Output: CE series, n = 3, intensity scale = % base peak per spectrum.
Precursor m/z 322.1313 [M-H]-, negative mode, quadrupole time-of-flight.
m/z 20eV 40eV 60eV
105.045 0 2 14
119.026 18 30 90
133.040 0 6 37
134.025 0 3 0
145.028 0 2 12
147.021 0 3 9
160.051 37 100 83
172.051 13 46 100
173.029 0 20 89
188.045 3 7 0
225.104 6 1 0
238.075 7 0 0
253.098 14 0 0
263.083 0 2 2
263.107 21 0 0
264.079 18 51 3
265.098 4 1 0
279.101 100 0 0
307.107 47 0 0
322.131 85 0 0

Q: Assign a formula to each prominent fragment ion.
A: 307.107 C16H13N5O2-, 172.051 C9H6N3O-, 160.051 C8H6N3O-
Q: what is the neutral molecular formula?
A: C17H17N5O2
Q: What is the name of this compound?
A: N-[4-methoxy-3-(5-methyl-1H-1,2,3,4-tetrazol-1-yl)phenyl]-3-methylbenzamide
Q: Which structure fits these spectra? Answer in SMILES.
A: O=C(Nc1ccc(OC)c(-n2nnnc2C)c1)c1cccc(C)c1
